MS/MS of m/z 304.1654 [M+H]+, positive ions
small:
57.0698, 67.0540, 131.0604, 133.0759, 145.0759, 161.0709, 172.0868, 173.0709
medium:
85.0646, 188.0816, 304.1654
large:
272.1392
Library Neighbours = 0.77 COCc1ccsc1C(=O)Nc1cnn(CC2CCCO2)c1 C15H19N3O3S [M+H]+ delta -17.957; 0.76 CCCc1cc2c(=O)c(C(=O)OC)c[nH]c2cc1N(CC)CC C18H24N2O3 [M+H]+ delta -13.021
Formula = C16H21N3O3
Precursor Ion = C16H22N3O3+
Smiles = COCc1nc2ccccc2n1CC(=O)NCC1CCCO1
Instrument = Orbitrap ID-X
Collision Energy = 30% (normalized)
